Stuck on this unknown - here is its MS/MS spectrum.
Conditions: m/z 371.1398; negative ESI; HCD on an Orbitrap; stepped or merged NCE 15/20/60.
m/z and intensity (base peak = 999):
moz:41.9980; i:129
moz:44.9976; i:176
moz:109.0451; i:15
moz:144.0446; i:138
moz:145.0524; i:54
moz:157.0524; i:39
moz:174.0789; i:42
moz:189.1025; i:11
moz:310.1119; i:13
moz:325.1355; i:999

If [M+HCOO]- is correct, the neutral compound is 371.1398 - 44.9982 = 326.1416 Da.
22 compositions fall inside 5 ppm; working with C19H19FN2O2 (-4.5 ppm; RDBE 11).
The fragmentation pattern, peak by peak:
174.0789 C10H10N2O-, loss of C10H10FO3
157.0524 C10H7NO-, loss of C10H13FNO3
145.0524 C9H7NO-, loss of C11H13FNO3
144.0446 C9H6NO-, loss of C11H14FNO3
41.9980 CNO-, loss of C19H20FNO3; cyanate
Fragment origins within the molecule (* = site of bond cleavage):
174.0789 *NCCc1c[nH]c2ccc(O*)cc12
157.0524 *CCc1c[nH]c2ccc(O*)cc12
145.0524 *c1c[nH]c2ccc(OC)cc12
144.0446 *c1c[nH]c2ccc(OC)cc12
Everything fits COc1ccc2[nH]cc(CCNC(=O)Cc3ccc(F)cc3)c2c1, a C19H19FN2O2 molecule.
